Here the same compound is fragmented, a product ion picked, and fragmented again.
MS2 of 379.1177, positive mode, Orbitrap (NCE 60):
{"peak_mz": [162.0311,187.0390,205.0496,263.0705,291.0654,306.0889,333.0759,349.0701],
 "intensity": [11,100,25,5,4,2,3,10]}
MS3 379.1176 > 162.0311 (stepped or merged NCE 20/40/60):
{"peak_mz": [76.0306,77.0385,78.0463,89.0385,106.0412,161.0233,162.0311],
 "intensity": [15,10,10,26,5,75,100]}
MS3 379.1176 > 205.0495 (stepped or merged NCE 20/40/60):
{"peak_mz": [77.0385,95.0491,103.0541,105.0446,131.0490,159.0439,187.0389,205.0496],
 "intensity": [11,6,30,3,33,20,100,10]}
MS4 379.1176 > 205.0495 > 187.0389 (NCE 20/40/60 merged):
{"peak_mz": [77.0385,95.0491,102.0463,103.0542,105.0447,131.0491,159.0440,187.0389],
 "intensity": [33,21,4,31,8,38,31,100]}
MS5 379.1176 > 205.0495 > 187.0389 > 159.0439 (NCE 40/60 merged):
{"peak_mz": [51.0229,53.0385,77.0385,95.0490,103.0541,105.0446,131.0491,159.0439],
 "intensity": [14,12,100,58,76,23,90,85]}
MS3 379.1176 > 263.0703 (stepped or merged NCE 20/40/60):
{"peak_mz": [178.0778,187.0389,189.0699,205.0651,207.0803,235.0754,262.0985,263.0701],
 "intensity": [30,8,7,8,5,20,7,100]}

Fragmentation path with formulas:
C22H19O6+ -(C13H13O3)-> C9H6O3+
C22H19O6+ -(C5H8O3)-> C17H11O3+
1. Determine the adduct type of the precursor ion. [M+H]+
2. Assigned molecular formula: C22H18O6
3. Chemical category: Phenylpropanoids and polyketides / Isoflavonoids
4. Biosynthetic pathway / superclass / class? Shikimates and Phenylpropanoids / Isoflavonoids
5. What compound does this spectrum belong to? Jamaicin
6. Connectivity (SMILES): COc1cc2c(cc1-c1coc3c4c(ccc3c1=O)OC(C)(C)C=C4)OCO2
